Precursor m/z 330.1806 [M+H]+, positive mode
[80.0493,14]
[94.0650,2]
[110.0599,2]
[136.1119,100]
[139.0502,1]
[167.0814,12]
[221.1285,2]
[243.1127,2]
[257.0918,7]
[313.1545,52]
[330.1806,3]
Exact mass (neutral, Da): 329.1739
From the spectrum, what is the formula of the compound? C18H23N3O3
Resolved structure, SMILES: COc1ccc(C(N)=O)cc1NC(=O)C(CC(C)C)n1cccc1
Instrument: Orbitrap ID-X
Collision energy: NCE 20
